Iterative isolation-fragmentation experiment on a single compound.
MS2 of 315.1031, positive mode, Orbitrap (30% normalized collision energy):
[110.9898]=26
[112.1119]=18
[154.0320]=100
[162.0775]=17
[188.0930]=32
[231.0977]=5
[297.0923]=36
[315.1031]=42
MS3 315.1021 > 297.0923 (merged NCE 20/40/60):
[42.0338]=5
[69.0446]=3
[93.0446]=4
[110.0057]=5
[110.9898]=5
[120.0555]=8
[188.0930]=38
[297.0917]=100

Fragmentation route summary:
C15H21Cl2N2O+ -(H2O)-> C15H19Cl2N2+
ADDUCT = [M+H]+
FORMULA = C15H20Cl2N2O
SMILES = CCN1CCCC1CNC(=O)Cc1c(Cl)cccc1Cl
